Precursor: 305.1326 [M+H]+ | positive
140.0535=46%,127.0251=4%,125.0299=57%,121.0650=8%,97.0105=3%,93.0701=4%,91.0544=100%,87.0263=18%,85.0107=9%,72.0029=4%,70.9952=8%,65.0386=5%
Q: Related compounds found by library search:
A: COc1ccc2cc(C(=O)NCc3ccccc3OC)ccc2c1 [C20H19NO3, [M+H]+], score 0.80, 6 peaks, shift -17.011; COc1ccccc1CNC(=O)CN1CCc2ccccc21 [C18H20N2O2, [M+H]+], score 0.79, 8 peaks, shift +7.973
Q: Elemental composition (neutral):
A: C16H20N2O2S
Q: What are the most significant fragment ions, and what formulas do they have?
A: 140.0535 C7H10NS+; 125.0299 C6H7NS+; 91.0544 C7H7+
Q: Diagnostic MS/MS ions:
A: 91.0544 = benzyl/tropylium
Q: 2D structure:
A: CCc1cnc(C(C)NC(=O)Cc2ccccc2OC)s1
Q: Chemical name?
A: N-[1-(5-ethyl-1,3-thiazol-2-yl)ethyl]-2-(2-methoxyphenyl)acetamide
Q: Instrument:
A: Bruker timsTOF Pro 2
Q: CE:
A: 60 eV
Q: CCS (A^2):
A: 170.1
